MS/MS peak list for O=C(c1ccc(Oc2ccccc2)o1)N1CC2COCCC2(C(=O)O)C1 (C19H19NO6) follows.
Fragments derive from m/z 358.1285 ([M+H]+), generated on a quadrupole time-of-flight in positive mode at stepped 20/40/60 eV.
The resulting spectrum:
#Product m/z,Int.,Ion
187.040,100,C11H7O3+
358.129,55,C19H20NO6+
77.039,21,C6H5+
131.050,18,C9H7O+
103.054,10,C8H7+
126.092,5,C7H12NO+
312.124,4,C18H18NO4+
192.114,2,
